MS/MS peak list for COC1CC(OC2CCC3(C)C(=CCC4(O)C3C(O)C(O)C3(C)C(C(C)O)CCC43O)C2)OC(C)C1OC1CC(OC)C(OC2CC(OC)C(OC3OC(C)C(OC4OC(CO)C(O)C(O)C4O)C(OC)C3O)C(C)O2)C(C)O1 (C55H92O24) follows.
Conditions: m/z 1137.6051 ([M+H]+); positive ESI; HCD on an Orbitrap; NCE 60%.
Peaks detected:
peak_mz = 67.054, 69.033, 95.049, 97.065
Rel. Int. = 51, 45, 90, 100
assignment = C5H7+, C4H5O+, -, -
